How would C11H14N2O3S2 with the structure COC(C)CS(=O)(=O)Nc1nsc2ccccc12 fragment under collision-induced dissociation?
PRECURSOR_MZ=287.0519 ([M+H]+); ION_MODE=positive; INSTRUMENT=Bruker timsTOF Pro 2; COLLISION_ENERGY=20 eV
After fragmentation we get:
- S (>30%): 212.9789 [C7H5N2O2S2+], 150.0250 [C7H6N2S+], 151.0326 [C7H7N2S+], 287.0521 [C11H15N2O3S2+], 255.0262 [C10H11N2O2S2+], 137.0271 [C4H9O3S+]
- M (5-30%): 73.0651 [C4H9O+], 78.9852 [CH3O2S+]
